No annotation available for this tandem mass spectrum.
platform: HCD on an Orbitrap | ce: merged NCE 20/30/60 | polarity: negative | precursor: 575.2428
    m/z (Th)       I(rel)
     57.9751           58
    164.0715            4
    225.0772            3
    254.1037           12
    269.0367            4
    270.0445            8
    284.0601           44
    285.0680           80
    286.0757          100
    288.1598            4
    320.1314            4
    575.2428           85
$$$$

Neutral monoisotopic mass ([M-H]-): 575.2428 + 1.0073 = 576.2501 Da
The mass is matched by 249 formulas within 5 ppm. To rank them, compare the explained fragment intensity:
C29H39F2N4O2PS +0.2 ppm, 100%
C24H41ClN6O6S +0.7 ppm, 100%
C30H36N6O4S -3.1 ppm, 100%
C30H39ClF2N4OS -0.1 ppm, 99%
Spectrum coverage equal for C30H36N6O4S and C24H41ClN6O6S. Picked C30H36N6O4S, -3.1 ppm, RDBE 16.
Can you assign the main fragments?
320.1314 C17H22NO3S-, loss of C13H13N5O
288.1598 C17H22NO3-, loss of C13H13N5OS
286.0757 C13H12N5OS-, loss of C17H23NO3
284.0601 C13H10N5OS-, loss of C17H25NO3
270.0445 C12H8N5OS-, loss of C18H27NO3
254.1037 C13H12N5O-, loss of C17H23NO3S
164.0715 C9H10NO2-, loss of C21H25N5O2S
Portions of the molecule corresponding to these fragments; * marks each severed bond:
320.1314 *SCCCCCCCC(=O)Nc1cccc(C(=O)OCC)c1
288.1598 *CCCCCCCC(=O)Nc1cccc(C(=O)OCC)c1
286.0757 *Sc1nnc(Cc2nn(C)c(=O)c3ccccc23)n1C
284.0601 *Sc1nnc(Cc2nn(C)c(=O)c3ccccc23)n1C
Thus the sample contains IL-15-IN-1 (C30H36N6O4S), drawn as CCOC(=O)c1cccc(NC(=O)CCCCCCCSc2nnc(Cc3nn(C)c(=O)c4ccccc34)n2C)c1.
